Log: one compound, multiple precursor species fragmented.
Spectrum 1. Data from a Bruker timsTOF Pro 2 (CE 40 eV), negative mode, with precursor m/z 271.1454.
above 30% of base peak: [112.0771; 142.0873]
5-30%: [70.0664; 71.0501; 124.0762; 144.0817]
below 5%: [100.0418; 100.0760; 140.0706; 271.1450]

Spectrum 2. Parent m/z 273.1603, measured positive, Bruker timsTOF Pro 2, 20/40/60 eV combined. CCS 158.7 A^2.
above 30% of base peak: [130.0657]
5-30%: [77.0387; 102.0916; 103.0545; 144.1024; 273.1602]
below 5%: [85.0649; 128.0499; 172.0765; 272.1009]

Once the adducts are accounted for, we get 272.1527 from 271.1454 as [M-H]-, 272.1530 from 273.1603 as [M+H]+.
{"formula": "C16H20N2O2", "fragments": "from the [M+H]+ precursor, 144.1024 C7H14NO2+; 130.0657 C9H8N+; 102.0916 C5H12NO+; 85.0649 C5H9O+; 77.0387 C6H5+", "name": "3-(1H-indol-3-yl)-N-(oxan-3-yl)propanamide", "smiles": "O=C(CCc1c[nH]c2ccccc12)NC1CCCOC1"}
